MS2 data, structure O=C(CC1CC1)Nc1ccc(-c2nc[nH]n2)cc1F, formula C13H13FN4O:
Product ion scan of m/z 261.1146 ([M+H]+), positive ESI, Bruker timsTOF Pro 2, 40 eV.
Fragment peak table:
above 30% of base peak | 152.0628 179.0737
5-30% | 110.0409 125.0515 132.0565 137.0522 163.0311 177.0584 180.0568 205.0525
below 5% | 124.0560 150.0468
